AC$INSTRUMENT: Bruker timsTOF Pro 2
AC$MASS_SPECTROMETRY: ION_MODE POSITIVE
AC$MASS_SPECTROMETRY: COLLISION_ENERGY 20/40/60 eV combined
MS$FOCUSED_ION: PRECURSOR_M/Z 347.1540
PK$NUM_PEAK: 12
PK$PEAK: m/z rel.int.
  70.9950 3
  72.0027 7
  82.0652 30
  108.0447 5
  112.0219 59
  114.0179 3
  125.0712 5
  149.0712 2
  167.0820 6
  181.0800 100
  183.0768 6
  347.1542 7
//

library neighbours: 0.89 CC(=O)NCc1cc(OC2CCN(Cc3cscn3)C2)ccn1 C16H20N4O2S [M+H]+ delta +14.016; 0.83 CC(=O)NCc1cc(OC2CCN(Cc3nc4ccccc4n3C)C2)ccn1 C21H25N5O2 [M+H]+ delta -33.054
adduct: [M+H]+
formula: C17H22N4O2S
name: N-{[4-({1-[(4-methyl-1,3-thiazol-2-yl)methyl]pyrrolidin-3-yl}oxy)pyridin-2-yl]methyl}acetamide
smiles: CC(=O)NCc1cc(OC2CCN(Cc3nc(C)cs3)C2)ccn1
